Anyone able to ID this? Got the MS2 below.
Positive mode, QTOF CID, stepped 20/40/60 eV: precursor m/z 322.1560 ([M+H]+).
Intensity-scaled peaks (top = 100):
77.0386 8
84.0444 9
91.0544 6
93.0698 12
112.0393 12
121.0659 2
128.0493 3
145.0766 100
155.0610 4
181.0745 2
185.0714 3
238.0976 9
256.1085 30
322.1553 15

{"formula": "C19H19N3O2", "name": "2-({bicyclo[2.2.1]hept-5-en-2-yl}formamido)-N-(quinolin-8-yl)acetamide", "smiles": "c1(NC(=O)CNC(=O)C2CC3C=CC2C3)cccc2cccnc12"}
